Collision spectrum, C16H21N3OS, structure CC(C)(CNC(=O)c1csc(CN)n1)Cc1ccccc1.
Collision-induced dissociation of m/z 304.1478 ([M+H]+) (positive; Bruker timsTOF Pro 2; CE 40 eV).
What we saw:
big peaks: 91.0545 [C7H7+]	105.0703	111.9855 [C4H2NOS+]	126.0011 [C5H4NOS+]	141.0123 [C5H5N2OS+]	186.0378	214.0323
mid-size peaks: 159.1173
Collision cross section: 170.7
